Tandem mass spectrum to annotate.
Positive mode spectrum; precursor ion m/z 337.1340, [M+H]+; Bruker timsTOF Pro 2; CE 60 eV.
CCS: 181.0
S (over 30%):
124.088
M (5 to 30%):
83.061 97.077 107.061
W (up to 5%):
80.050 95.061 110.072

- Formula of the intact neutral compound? C15H20N4O3S
- Structure, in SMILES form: CCC(=O)Nc1ccc(S(=O)(=O)Nc2c(C)c(C)nn2C)cc1
